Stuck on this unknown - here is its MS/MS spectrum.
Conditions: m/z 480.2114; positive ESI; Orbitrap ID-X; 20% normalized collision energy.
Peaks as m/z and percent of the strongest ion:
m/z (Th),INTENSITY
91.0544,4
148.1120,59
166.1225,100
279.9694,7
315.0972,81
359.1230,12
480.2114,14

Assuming [M+H]+, subtracting the adduct gives 480.2114 - 1.0073 = 479.2041 Da for the neutral.
112 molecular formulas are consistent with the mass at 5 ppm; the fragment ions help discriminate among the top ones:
C19H26FN9O5 +0.1 ppm, 97%
C20H30N7O5P -1.0 ppm, 97%
C26H29N3O6 -3.2 ppm, 97%
Parsimony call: C26H29N3O6 (-3.2 ppm, RDBE 14) beats C19H26FN9O5, which covers the fragments equally but needs more heteroatom kinds.
Fragments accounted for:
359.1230 C18H19N2O6+, loss of C8H11N
315.0972 C16H15N2O5+, loss of C10H15NO
166.1225 C10H16NO+, loss of C16H14N2O5
148.1120 C10H14N+, loss of C16H16N2O6
91.0544 C7H7+, loss of C19H23N3O6; benzyl/tropylium
Portions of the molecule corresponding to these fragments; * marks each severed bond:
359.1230 *CCOC(=O)C1=C(C)NC(C)=C(C(=O)OC)C1c1cccc([N+](=O)[O-])c1
315.0972 *C(=O)C1=C(C)NC(C)=C(C(=O)OC)C1c1cccc([N+](=O)[O-])c1
166.1225 *OCCN(C)Cc1ccccc1
148.1120 *CCN(C)Cc1ccccc1
What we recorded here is Nicardipine, with formula C26H29N3O6 and SMILES COC(=O)C1=C(C)NC(C)=C(C(=O)OCCN(C)Cc2ccccc2)C1c1cccc([N+](=O)[O-])c1.
What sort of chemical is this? Hydropyridines
